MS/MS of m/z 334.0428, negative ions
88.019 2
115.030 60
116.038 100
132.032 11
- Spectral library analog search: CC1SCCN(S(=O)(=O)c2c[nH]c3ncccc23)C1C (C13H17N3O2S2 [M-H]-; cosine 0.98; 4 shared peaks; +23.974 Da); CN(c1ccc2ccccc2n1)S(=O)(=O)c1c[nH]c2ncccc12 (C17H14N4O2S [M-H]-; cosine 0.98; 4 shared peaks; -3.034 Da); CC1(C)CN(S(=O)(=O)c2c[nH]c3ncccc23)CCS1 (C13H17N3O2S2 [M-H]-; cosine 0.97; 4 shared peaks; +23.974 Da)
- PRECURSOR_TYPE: [M-H]-
- Neutral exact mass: 335.0495
- Which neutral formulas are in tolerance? C15H11ClF5N (+0.2 ppm), C7H16Cl2FN7OS (+0.8 ppm), C15H14ClN3O2S (+1.6 ppm), C7H13Cl2F2N7O2 (+7.4 ppm); 94 CHNOPSFCl formulas within 10 ppm
- Give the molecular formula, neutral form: C15H14ClN3O2S
- Determine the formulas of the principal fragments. 116.038 C7H4N2-; 115.030 C7H3N2-
- Give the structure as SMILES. CCN(c1ccccc1Cl)S(=O)(=O)c1c[nH]c2ncccc12
- Any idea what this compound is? N-(2-chlorophenyl)-N-ethyl-1H-pyrrolo[2,3-b]pyridine-3-sulfonamide
- Which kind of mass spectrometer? Bruker timsTOF Pro 2
- Energy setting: 60 eV
- CCS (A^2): 168.1
